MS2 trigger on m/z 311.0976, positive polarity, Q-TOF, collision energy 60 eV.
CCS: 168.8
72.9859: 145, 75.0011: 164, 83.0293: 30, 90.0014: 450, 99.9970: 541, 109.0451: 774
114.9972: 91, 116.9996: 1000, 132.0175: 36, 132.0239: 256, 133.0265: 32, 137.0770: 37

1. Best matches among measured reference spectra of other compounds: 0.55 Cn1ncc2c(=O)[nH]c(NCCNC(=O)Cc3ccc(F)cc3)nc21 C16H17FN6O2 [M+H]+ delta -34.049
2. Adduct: [M+H]+
3. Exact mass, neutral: 310.0900
4. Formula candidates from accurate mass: C13H15FN4O2S (+1.1 ppm), C10H19ClF4N2S (+3.1 ppm), C10H13F3N4O4 (+4.6 ppm), C10H19FN4O2S2 (-9.7 ppm), C18H15ClN2O (+9.8 ppm); 60 CHNOPSFCl formulas within 10 ppm
5. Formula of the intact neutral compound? C13H15FN4O2S
6. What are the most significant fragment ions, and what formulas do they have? 137.0770 C9H10F+; 109.0451 C7H6F+; 99.9970 C2H2N3S+; 75.0011 CH3N2S+; 72.9859 CHN2S+
7. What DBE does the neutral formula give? 8
8. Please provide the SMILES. n1nc(NC(=O)NC(C)(C)c2cccc(F)c2)sc1OC
